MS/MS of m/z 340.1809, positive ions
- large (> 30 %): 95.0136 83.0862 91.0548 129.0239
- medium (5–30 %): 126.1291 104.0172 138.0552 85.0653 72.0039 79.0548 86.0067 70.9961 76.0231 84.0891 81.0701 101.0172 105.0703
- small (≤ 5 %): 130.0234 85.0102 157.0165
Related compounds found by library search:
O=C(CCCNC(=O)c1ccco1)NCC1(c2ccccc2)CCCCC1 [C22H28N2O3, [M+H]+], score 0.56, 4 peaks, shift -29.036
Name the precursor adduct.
[M+H]+
Formulas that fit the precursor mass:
C12H26FN5O3S (-1.2 ppm), C15H25N5O2S (+2.1 ppm), C20H22FN3O (-3.1 ppm), C12H23F2N5O4 (+5.3 ppm), C15H22FN5O3 (+8.7 ppm); 33 CHNOPSFCl formulas within 10 ppm
Give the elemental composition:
C15H25N5O2S
Assign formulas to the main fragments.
129.0239 C3H5N4S+; 126.1291 C8H16N+; 104.0172 C3H6NOS+; 85.0653 C5H9O+; 83.0862 C6H11+
For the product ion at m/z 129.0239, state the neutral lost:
C12H21NO2
In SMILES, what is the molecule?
CC(Sc1nnnn1C1CCOCC1)C(=O)NC1CCCCC1
Identified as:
N-cyclohexyl-2-{[1-(oxan-4-yl)-1H-1,2,3,4-tetrazol-5-yl]sulfanyl}propanamide
Instrument:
Bruker timsTOF Pro 2
Collision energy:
60 eV
CCS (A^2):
185.7
